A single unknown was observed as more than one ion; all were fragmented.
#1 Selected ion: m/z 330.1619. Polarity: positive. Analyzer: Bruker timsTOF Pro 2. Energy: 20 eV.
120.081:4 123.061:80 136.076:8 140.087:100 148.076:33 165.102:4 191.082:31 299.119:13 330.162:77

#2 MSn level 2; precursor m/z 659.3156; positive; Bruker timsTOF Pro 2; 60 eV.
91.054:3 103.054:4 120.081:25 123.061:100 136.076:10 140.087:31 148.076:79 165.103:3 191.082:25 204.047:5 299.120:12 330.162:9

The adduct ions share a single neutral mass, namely 329.1546 from 330.1619 as [M+H]+; 329.1542 from 659.3156 as [2M+H]+.
FORMULA: C18H20FN3O2
FRAGMENTS: from the [M+H]+ precursor, 299.119 C17H16FN2O2+; 191.082 C10H11N2O2+; 148.076 C9H10NO+; 140.087 C8H11FN+; 123.061 C8H8F+
SMILES: c1cc(CCNC(=O)NCc2ccc(C(=O)NC)cc2)ccc1F
